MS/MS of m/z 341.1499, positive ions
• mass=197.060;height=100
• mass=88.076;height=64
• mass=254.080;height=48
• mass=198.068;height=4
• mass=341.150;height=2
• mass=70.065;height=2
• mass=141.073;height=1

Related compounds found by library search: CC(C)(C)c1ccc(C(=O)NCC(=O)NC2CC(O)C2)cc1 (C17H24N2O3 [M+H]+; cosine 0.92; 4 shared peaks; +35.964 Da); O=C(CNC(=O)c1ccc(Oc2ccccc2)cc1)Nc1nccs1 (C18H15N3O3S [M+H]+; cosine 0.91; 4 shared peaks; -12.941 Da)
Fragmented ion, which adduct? [M+H]+
Formula: C19H20N2O4
What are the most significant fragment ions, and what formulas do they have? 254.080 C15H12NO3+; 197.060 C13H9O2+; 88.076 C4H10NO+
What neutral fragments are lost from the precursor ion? C4H9NO (morpholine) to 254.080
Count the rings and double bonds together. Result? 11
Structure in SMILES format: C1CN(C(=O)CNC(=O)c2ccc(Oc3ccccc3)cc2)CCO1
Instrument: Bruker timsTOF Pro 2
Collision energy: 20 eV
Collision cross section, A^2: 189.5
